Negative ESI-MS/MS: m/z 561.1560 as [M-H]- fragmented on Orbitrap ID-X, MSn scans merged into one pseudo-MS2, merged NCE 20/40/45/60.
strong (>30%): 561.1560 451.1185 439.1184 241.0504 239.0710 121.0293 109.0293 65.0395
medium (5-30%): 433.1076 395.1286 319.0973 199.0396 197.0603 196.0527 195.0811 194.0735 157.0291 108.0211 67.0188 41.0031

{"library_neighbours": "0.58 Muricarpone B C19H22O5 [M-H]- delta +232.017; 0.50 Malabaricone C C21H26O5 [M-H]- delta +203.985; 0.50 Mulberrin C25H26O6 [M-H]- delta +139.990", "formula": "C34H26O8", "np_class": "Shikimates and Phenylpropanoids; Isoflavonoids", "smiles": "CC1=CC2c3c(O)cc(-c4cc5ccc(O)cc5o4)cc3OC3(c4ccc(O)cc4O)Oc4cc(O)ccc4C(C1)C23", "name": "Albanol A", "main_family": "Moraceae"}
